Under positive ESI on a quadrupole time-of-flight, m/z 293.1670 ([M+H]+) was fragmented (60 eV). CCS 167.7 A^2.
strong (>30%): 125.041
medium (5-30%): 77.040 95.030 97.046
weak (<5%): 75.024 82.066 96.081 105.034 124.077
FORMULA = C16H21FN2O2
SMILES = O=C1CCCN1C1CCN(Cc2cc(O)cc(F)c2)CC1
